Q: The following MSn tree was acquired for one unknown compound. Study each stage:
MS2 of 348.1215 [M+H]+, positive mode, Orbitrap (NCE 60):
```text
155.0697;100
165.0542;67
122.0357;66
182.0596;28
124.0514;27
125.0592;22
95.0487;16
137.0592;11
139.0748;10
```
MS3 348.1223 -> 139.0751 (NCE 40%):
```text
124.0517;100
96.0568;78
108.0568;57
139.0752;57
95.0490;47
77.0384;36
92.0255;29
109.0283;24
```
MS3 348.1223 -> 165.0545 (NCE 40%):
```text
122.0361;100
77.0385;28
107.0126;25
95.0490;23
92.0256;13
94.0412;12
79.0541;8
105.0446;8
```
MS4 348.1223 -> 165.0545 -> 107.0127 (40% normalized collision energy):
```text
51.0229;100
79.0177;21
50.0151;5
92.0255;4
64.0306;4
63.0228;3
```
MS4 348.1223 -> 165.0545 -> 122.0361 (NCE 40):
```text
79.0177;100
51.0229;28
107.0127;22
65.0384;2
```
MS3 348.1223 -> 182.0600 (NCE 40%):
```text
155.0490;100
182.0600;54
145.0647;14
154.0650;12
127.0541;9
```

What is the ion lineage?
C21H18NO4+ -(C13H7NO2)-> C8H11O2+
C21H18NO4+ -(C12H9NO)-> C9H9O3+ -(C3H6O)-> C6H3O2+
C21H18NO4+ -(C12H9NO)-> C9H9O3+ -(C2H3O)-> C7H6O2+
C21H18NO4+ -(C9H10O3)-> C12H8NO+
What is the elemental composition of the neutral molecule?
C21H17NO4
What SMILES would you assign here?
COc1cc(OC)cc(C(=O)Nc2ccc3c(c2)oc2ccccc23)c1
What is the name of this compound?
N-dibenzofuran-3-yl-3,5-dimethoxybenzamide
